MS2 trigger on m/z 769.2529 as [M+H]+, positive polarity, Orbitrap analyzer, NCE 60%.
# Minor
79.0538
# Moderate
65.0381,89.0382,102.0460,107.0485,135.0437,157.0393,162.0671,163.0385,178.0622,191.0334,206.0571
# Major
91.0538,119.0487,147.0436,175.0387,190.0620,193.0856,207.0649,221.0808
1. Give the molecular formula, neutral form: C35H44O19
2. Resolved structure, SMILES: COc1cc(C=CC(=O)OCC2OC(OC3(CO)OC(CO)C(O)C3OC(=O)C=Cc3cc(OC)c(OC)c(OC)c3)C(O)C(O)C2O)cc(OC)c1O
3. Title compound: Tenuifoliside C
4. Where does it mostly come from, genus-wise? Polygala
